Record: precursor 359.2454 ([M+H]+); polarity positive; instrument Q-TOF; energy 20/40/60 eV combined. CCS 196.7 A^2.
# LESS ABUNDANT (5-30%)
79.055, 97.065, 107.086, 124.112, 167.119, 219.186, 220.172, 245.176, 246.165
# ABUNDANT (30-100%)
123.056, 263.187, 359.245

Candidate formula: C20H30N4O2
Which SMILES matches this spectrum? CCC1CC1C(=O)N1CC2(CCC2)CC1CNC(=O)c1c(C)cnn1C
